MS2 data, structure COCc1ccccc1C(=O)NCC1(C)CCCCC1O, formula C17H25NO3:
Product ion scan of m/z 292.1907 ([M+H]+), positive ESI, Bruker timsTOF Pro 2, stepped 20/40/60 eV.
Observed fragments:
67.055[3] [C5H7+]
81.071[2] [C6H9+]
89.039[3] [C7H5+]
91.055[54] [C7H7+]
109.102[7] [C8H13+]
116.050[14] [C8H6N+]
118.066[3] [C8H8N+]
119.050[27] [C8H7O+]
126.129[2] [C8H16N+]
128.051[3] [C9H6N+]
134.061[30] [C8H8NO+]
146.061[54] [C9H8NO+]
149.061[100] [C9H9O2+]
213.128[3] [C15H17O+]
242.155[18] [C16H20NO+]
260.165[42] [C16H22NO2+]
274.181[15] [C17H24NO2+]
292.191[19] [C17H26NO3+]
